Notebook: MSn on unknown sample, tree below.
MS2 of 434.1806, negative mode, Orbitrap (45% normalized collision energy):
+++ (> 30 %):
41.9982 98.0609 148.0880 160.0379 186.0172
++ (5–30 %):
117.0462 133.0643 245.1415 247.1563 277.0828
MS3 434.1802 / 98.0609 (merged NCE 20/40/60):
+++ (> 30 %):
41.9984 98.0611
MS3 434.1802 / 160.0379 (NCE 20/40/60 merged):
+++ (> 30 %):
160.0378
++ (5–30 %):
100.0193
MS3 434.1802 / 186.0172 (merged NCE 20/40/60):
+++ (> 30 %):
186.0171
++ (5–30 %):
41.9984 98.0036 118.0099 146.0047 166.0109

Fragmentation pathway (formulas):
C21H23F3N5O2-, minus C16H15F3N4O gives C5H8NO-
C21H23F3N5O2-, minus C14H18N4O2 gives C7H5F3N-
C21H23F3N5O2-, minus C13H20N4O gives C8H3F3NO-
Adduct: [M-H]-
Formula: C21H24F3N5O2
Smiles: Cn1c(CNC(=O)C2CCC2)nc2c1CN(C(=O)Nc1ccc(C(F)(F)F)cc1)CC2
